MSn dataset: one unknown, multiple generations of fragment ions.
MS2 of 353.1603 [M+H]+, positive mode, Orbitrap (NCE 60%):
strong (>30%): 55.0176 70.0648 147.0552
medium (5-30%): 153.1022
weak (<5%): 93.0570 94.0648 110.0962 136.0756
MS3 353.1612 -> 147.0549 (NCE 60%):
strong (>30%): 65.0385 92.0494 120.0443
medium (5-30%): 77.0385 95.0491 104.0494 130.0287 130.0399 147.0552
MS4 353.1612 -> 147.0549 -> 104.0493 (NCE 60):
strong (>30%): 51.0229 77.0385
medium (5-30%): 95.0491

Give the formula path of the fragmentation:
C19H21N4O3+ -(C11H14N2O2)-> C8H7N2O+ -(CHNO)-> C7H6N+
Formula	C19H20N4O3
Smiles	Cc1cc(C2CCCN2C(=O)CCn2cnc3ccccc3c2=O)no1
Name	3-{3-[2-(5-methyl-1,2-oxazol-3-yl)pyrrolidin-1-yl]-3-oxopropyl}-3,4-dihydroquinazolin-4-one
